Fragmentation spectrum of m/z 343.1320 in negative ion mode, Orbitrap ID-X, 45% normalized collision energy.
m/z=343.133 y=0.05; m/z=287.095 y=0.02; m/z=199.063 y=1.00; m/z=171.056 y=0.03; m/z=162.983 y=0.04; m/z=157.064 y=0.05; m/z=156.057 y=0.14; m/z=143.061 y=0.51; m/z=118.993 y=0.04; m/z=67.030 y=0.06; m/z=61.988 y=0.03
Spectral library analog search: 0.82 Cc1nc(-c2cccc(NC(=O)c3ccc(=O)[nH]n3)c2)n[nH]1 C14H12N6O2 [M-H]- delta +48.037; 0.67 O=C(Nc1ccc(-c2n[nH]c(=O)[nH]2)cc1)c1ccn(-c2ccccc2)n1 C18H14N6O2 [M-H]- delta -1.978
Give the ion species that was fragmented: [M-H]-
So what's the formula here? C19H16N6O
Fragment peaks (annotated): 199.063 C10H7N4O-, 156.057 C9H6N3-, 143.061 C9H7N2-
Loss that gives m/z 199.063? C9H8N2
Molecular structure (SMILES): Cc1nc(-c2cccc(NC(=O)c3ccc(-n4ccnc4)cc3)c2)n[nH]1
